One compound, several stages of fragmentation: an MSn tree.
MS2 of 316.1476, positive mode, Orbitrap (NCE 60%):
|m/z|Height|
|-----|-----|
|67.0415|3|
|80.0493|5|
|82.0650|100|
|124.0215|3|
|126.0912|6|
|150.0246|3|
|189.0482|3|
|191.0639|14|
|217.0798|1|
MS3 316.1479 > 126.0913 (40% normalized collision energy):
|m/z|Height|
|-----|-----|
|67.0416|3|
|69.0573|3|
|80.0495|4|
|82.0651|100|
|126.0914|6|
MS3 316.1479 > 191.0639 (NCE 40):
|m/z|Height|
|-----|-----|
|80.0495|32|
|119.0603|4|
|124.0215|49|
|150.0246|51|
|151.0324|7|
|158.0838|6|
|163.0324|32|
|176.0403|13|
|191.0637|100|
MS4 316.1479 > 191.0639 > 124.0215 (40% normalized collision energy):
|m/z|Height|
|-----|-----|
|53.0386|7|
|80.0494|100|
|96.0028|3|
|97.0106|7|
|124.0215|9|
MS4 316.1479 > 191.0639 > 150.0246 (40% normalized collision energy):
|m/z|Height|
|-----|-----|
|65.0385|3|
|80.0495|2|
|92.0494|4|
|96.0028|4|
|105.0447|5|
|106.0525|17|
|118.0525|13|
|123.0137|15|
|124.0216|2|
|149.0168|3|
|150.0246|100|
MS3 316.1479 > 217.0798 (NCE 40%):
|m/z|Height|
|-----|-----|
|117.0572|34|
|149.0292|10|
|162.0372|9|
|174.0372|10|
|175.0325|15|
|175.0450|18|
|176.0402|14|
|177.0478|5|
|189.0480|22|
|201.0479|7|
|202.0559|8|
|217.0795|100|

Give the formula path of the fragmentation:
C17H22N3OS+ -(C10H10N2S)-> C7H12NO+
C17H22N3OS+ -(C7H11NO)-> C10H11N2S+ -(C3H5)-> C7H6N2S+
C17H22N3OS+ -(C5H9NO)-> C12H13N2S+
1. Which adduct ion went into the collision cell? [M+H]+
2. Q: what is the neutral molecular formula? C17H21N3OS
3. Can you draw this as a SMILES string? O=C(CCC1CCNC1)Nc1ccc2nc(C3CC3)sc2c1
